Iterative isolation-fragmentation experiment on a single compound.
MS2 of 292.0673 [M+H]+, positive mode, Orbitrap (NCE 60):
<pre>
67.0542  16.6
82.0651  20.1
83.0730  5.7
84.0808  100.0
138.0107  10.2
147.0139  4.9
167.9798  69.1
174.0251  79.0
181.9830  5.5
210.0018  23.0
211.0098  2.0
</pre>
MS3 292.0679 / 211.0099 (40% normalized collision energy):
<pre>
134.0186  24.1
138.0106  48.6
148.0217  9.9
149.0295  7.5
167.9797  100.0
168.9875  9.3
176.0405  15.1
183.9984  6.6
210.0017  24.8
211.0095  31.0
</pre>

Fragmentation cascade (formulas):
C14H15ClN3S+, minus C5H7N gives C9H8ClN2S+
Neutral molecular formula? C14H14ClN3S
Predicted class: Azoles / Thiazoles
Deduced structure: Clc1ccc(-c2csc(NN=C3CCCC3)n2)cc1
Assigned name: CPTH2
